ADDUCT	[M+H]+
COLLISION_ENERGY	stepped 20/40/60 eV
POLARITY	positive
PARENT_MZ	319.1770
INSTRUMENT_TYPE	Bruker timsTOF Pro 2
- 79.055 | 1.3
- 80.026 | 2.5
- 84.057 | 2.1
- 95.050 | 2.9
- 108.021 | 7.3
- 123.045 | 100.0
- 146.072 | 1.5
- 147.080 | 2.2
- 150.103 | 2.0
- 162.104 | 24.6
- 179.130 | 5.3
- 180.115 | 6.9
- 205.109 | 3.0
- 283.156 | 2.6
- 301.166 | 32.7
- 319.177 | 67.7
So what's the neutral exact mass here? 318.1692. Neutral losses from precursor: H2O (water) to 301.166. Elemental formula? C16H22N4O3. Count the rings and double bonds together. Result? 8. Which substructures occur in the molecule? amide, alcohol, furan. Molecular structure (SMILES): CCc1occc1C(=O)NCC1CC(c2nncn2C)CC1O.
